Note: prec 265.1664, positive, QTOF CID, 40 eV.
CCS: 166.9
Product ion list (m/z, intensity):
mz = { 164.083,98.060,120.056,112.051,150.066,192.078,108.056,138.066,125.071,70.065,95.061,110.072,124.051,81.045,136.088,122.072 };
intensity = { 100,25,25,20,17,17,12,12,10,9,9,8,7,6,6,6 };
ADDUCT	[M+H]+
FORMULA	C13H20N4O2
GROUPS	lactam, aniline nitrogen
SMILES	CC(C)COc1cncc(NCC2CCC(=O)N2)n1
NAME	5-({[6-(2-methylpropoxy)pyrazin-2-yl]amino}methyl)pyrrolidin-2-one
